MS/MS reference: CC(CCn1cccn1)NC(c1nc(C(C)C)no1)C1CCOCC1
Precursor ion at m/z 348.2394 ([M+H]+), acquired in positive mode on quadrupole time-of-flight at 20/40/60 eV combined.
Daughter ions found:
> 69.0450,10.0%
> 81.0451,19.3%
> 123.0925,90.7%
> 168.1388,3.8%
> 236.1761,100.0%
> 348.2399,9.9%
CCS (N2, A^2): 184.7
